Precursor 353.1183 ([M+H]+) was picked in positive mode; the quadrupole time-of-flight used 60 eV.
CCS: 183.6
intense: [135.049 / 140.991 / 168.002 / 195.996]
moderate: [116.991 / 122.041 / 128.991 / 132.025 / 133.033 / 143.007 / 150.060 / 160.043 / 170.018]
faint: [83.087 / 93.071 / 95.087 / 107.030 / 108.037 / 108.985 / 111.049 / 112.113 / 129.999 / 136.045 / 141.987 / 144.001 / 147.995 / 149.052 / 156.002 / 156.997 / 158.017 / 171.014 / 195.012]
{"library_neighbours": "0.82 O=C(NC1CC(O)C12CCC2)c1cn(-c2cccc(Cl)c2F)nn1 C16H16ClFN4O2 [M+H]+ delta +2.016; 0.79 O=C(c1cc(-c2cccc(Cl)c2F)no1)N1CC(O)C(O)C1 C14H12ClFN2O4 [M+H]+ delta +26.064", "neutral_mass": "352.1102", "candidate_formulas": "C14H25O6PS (+0.2 ppm), C16H18ClFN4O2 (+2.2 ppm), C11H19Cl2FN8 (+4.7 ppm), C21H18ClFN2 (-9.2 ppm); 103 CHNOPSFCl formulas within 10 ppm", "formula": "C16H18ClFN4O2", "precursor_ion": "C16H19ClFN4O2+", "smiles": "CCCC1(NC(=O)c2cn(-c3cccc(Cl)c3F)nn2)CCOC1", "name": "1-(3-chloro-2-fluorophenyl)-N-(3-propyloxolan-3-yl)-1H-1,2,3-triazole-4-carboxamide"}
